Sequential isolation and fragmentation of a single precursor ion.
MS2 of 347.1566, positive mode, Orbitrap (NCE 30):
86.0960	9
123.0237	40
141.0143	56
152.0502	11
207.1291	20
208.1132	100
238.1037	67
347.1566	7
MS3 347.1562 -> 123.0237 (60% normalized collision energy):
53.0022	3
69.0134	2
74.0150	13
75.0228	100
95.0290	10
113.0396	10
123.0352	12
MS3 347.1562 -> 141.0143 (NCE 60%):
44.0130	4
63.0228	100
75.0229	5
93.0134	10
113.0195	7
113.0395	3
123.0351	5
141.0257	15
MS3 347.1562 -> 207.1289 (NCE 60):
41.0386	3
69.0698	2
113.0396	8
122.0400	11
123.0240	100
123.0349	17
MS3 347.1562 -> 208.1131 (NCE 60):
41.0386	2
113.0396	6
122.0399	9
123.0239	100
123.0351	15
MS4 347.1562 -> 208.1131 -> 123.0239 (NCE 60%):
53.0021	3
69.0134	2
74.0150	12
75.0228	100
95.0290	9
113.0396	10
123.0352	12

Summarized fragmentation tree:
C19H21F2N2O2+ -(C12H17FN2O)-> C7H4FO+
C19H21F2N2O2+ -(C7H5FO2)-> C12H16FN2+
C19H21F2N2O2+ -(C7H6FNO)-> C12H15FNO+ -(C5H11N)-> C7H4FO+
{"adduct": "[M+H]+", "formula": "C19H20F2N2O2", "name": "2-fluoro-N-{3-[(2-fluorobenzoyl)amino]-2,2-dimethylpropyl}benzamide", "smiles": "CC(C)(CNC(=O)c1ccccc1F)CNC(=O)c1ccccc1F"}
